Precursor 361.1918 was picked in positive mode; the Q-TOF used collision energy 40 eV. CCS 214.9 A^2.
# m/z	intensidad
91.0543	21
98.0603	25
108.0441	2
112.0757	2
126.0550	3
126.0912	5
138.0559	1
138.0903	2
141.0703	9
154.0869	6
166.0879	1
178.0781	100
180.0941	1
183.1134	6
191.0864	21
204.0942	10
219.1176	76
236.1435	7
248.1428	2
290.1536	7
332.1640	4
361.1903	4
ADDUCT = [M+H]+
NEUTRAL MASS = 360.1838
FORMULA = C23H24N2O2
SMILES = O=C1CCC(C(=O)NCC2CC3c4ccccc4C2c2ccccc23)CN1
